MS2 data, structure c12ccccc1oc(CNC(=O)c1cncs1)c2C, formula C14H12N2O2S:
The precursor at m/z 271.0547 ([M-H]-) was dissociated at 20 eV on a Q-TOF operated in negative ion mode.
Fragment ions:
STRONG: 83.9900 [C3H2NS-], 186.0551 [C11H8NO2-] | MEDIUM: 131.0493 [C9H7O-], 271.0542 [C14H11N2O2S-]
Collision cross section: 186.5
